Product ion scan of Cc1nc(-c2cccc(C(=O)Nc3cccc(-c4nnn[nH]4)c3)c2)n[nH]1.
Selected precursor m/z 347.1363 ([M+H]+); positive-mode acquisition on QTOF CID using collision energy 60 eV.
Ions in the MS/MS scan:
strong at m/z 90.034 117.045 158.072.
medium at m/z 77.039 103.054 104.051 131.061 186.067.
weak at m/z 102.034 129.045 130.066.
CCS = 178.7
